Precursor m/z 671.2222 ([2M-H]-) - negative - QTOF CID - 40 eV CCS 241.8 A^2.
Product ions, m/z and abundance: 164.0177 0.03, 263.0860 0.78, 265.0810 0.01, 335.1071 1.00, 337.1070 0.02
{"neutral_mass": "336.1144", "formula": "C16H20N2O4S", "fragments": "335.1071 C16H19N2O4S-; 263.0860 C13H15N2O2S-; 164.0177 C8H6NOS-", "smiles": "CC(C)CN(CCC(=O)O)C(=O)c1ccc2c(c1)NC(=O)CS2"}
